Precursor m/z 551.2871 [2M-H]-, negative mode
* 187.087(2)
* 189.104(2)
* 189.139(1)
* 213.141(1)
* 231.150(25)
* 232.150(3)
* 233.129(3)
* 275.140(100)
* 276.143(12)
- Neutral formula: C15H20N2O3
- Best-matching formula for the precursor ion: C30H39N4O6-
- Write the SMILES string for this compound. CCC(C(=O)O)N1CCc2c(cccc2NC(C)=O)C1
- Instrument: Bruker timsTOF Pro 2
- Which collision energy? 40 eV
- CCS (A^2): 237.4
